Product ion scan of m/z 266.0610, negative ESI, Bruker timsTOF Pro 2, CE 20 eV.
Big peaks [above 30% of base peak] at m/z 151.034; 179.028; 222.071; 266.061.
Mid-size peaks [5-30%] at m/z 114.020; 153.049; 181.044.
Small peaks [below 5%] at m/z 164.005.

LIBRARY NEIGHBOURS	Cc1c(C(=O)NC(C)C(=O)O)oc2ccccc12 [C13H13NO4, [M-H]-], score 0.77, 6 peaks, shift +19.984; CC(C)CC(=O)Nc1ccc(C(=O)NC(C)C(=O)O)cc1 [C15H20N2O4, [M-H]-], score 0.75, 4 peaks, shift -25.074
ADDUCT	[M-H]-
CANDIDATE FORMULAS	C11H13N3O3S (+1.9 ppm), C10H15ClFNO4 (+3.4 ppm), C16H10FNO2 (-4.8 ppm), C6H13F4N3O2S (+6.8 ppm), C11H13F4NS (-8.3 ppm); 27 CHNOPSFCl formulas within 10 ppm
FORMULA	C11H13N3O3S
FRAGMENTS	222.071 C10H12N3OS-; 181.044 C8H9N2OS-; 179.028 C8H7N2OS-; 153.049 C7H9N2S-; 151.034 C7H7N2S-; 114.020 C4H4NO3-
SMILES	Cc1nn(C)c2sc(C(=O)NC(C)C(=O)O)cc12
